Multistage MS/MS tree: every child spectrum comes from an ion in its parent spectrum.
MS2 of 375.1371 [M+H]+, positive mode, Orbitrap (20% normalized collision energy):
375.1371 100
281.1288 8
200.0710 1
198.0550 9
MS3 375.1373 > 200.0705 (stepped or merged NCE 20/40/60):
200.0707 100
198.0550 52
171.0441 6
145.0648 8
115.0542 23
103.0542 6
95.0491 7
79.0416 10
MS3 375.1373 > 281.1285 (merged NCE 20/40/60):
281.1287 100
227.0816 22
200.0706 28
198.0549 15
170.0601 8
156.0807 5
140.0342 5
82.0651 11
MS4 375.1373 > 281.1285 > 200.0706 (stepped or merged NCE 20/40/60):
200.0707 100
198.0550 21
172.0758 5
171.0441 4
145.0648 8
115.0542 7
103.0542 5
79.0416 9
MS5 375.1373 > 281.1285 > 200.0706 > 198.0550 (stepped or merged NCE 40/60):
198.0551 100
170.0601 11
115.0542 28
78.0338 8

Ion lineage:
C19H23N2O4S+ -(C7H13NO2S)-> C12H10NO2+
C19H23N2O4S+ -(C2H6O2S)-> C17H17N2O2+ -(C5H7N)-> C12H10NO2+ -(H2)-> C12H8NO2+
1. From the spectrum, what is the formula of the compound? C19H22N2O4S
2. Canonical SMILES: CCS(=O)(=O)C1CCN(C(=O)c2cnccc2Oc2ccccc2)CC1
